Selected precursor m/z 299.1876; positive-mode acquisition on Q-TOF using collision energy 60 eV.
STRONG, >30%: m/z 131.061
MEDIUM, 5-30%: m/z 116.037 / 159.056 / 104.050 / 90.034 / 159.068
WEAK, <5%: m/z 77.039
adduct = [M+H]+
formula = C17H22N4O
smiles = Cn1cnc2cc(C(=O)N3CCN4CCCCC4C3)ccc21
